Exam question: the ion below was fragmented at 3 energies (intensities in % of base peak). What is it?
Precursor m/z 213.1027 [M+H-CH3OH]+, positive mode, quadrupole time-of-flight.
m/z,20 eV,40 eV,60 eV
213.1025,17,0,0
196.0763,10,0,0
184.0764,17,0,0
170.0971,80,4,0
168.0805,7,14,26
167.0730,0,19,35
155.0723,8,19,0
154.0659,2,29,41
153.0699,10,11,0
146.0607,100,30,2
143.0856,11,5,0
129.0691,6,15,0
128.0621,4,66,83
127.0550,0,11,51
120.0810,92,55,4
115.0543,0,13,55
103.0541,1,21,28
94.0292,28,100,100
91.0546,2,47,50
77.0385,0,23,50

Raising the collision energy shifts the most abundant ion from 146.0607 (C9H8NO+) to 94.0292 (C5H4NO+).
Fragments	184.0764 C12H10NO+; 146.0607 C9H8NO+; 120.0810 C8H10N+; 115.0543 C9H7+; 103.0541 C8H7+; 94.0292 C5H4NO+; 91.0546 C7H7+; 77.0385 C6H5+
Formula	C14H16N2O2
Name	N-{[3-(methoxymethyl)phenyl]methyl}-1H-pyrrole-2-carboxamide
Smiles	COCc1cccc(CNC(=O)c2ccc[nH]2)c1
